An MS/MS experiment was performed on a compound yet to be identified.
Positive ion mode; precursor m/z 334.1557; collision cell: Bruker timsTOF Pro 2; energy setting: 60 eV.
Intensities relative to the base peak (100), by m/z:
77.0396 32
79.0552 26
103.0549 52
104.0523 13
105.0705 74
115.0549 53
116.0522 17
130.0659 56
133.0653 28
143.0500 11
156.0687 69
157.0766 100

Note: [M+H]+ assumed; M = 334.1557 - 1.0073 = 333.1484 Da.
formula_candidates=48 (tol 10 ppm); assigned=C20H19N3O2; error=+2.1 ppm; rdbe=13
Peak-by-peak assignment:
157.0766 C10H9N2+, loss of C10H11NO2
156.0687 C10H8N2+, loss of C10H12NO2
130.0659 C9H8N+, loss of C11H12N2O2
115.0549 C9H7+, loss of C11H13N3O2
105.0705 C8H9+, loss of C12H11N3O2
Proposed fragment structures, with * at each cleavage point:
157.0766 *Cc1nccn1-c1ccccc1
156.0687 *Cc1nccn1-c1ccccc1
115.0549 *c1cccc(C2CC2*)c1
Conclusion: (1S,2S)-2-(3-hydroxyphenyl)-N-[(1-phenyl-1H-imidazol-2-yl)methyl]cyclopropane-1-carboxamide, C20H19N3O2, O=C(NCc1nccn1-c1ccccc1)C1CC1c1cccc(O)c1.
